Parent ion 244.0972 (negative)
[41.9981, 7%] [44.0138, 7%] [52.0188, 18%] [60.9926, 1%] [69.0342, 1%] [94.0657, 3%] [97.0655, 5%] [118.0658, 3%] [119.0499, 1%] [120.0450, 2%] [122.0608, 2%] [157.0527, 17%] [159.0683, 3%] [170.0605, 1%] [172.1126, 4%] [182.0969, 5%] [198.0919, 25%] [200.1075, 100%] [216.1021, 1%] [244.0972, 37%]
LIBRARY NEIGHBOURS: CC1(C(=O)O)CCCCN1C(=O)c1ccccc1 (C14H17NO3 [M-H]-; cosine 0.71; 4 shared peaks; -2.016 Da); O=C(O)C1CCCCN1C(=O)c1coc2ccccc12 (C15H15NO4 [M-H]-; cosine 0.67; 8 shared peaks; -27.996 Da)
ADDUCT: [M-H]-
NEUTRAL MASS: 245.1052
FORMULA: C14H15NO3
FRAGMENTS: 200.1075 C13H14NO-, 198.0919 C13H12NO-, 182.0969 C13H12N-, 172.1126 C12H14N-, 157.0527 C10H7NO-, 97.0655 C6H9O-, 44.0138 CH2NO-, 41.9981 CNO-
SMILES: O=C(O)C1C2CCC(C2)N1C(=O)c1ccccc1
INSTRUMENT: Orbitrap ID-X
COLLISION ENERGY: NCE 30%
